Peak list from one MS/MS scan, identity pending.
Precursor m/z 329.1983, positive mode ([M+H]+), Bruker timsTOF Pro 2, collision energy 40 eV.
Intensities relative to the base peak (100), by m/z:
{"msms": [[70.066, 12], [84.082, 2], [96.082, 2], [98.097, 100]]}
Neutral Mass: 328.1899
Fragments: 98.097 C6H12N+, 70.066 C4H8N+
Formula: C18H24N4O2
Rdbe: 9
Groups: amide, tertiary amine, benzene ring, piperidine, pyrazole
Smiles: CN1CCC(Oc2ccc(CNC(=O)c3ccnn3C)cc2)CC1
Name: 1-methyl-N-({4-[(1-methylpiperidin-4-yl)oxy]phenyl}methyl)-1H-pyrazole-5-carboxamide
